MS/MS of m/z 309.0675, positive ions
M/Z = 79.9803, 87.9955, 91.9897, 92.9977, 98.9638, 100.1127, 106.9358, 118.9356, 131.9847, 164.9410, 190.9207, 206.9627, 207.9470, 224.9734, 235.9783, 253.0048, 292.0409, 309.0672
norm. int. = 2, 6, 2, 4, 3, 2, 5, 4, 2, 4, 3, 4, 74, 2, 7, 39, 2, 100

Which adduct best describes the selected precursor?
[M+H]+
Possible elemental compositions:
C11H17ClN2O4S (+1.5 ppm), C8H18ClFN2O5S (-2.2 ppm), C9H19ClF2N2OS2 (+2.2 ppm), C7H16ClF2N4O3P (-4.7 ppm); 77 CHNOPSFCl formulas within 10 ppm
Neutral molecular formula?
C11H17ClN2O4S
Assigned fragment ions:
253.0048 C7H10ClN2O4S+; 235.9783 C7H7ClNO4S+; 207.9470 C5H3ClNO4S+
Which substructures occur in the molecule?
amide; sulfonamide; furan; aryl chloride
Proposed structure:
CCCCN(CC)C(=O)c1cc(S(N)(=O)=O)c(Cl)o1
MS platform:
Bruker timsTOF Pro 2
CE:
stepped 20/40/60 eV
Collision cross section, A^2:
170.6
